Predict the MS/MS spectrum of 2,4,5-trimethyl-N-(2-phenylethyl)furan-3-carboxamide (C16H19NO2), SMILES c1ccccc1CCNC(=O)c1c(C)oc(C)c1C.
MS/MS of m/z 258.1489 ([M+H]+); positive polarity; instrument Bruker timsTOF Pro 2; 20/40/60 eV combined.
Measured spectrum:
# Dominant [over 30%]
77.039 [C6H5+] 105.070 [C8H9+] 111.081 [C7H11O+] 137.060 [C8H9O2+] 258.150 [C16H20NO2+]
# Intermediate [5 to 30%]
79.054 [C6H7+] 95.049 [C6H7O+] 103.055 [C8H7+]
CCS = 159.0
